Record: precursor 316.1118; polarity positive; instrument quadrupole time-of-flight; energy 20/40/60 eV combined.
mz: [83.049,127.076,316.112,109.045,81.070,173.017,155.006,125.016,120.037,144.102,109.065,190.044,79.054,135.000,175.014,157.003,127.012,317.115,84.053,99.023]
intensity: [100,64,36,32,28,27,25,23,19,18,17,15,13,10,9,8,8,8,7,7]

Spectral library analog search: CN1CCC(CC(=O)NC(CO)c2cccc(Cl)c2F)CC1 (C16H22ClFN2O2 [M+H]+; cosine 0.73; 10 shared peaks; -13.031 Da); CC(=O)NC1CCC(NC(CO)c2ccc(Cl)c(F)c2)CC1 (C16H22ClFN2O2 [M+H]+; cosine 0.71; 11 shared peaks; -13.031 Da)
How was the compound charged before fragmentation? [M+H]+
Give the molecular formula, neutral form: C15H19ClFNO3
Ion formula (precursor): C15H20ClFNO3+
Peak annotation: 127.076 C7H11O2+; 109.045 C7H6F+; 83.049 C5H7O+
Best-matching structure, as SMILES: O=C(CCC1CCOC1)NC(CO)c1ccc(Cl)c(F)c1
